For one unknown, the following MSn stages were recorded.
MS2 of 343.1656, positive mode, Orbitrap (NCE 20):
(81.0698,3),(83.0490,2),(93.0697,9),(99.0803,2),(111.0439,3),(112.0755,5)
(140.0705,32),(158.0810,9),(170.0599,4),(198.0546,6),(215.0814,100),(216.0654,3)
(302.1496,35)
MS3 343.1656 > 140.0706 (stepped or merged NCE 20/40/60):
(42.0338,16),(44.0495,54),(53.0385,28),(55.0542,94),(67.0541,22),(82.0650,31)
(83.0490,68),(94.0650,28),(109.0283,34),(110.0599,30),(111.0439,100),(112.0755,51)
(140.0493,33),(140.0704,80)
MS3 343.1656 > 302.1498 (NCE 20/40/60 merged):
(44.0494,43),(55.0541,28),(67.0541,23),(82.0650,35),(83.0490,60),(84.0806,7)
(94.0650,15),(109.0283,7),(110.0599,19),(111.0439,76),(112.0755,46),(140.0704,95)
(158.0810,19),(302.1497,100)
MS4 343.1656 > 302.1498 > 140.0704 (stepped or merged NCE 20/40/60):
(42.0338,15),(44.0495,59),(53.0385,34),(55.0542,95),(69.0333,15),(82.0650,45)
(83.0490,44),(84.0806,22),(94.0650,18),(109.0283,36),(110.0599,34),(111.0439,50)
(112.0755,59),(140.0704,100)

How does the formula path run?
C19H23N2O4+ -(C12H13NO2)-> C7H10NO2+
C19H23N2O4+ -(CHN2)-> C18H22O4+
Q: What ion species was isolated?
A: [M+H]+
Q: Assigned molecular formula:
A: C19H22N2O4
Q: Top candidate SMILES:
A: O=C(NC1(CCO)CCOCC1)c1noc2c1CCc1ccccc1-2
